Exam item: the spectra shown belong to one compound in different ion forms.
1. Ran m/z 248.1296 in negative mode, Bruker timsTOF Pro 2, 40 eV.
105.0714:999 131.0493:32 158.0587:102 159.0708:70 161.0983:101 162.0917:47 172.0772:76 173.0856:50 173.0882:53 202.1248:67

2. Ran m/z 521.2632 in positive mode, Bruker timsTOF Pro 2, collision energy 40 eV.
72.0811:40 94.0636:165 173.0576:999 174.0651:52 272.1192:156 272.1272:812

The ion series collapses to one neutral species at 249.1369 from 248.1296 as [M-H]-; 249.1370 from 521.2632 as [2M+Na]+.
Composition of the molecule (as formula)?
C14H19NO3
Annotate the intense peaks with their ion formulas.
from the [M-H]- precursor, 202.1248 C13H16NO-, 172.0772 C11H10NO-, 161.0983 C11H13O-, 159.0708 C10H9NO-, 105.0714 C8H9-
Structure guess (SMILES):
CCc1ccc(C(=O)N(C)C(CC)C(=O)O)cc1
State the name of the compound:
2-[1-(4-ethylphenyl)-N-methylformamido]butanoic acid
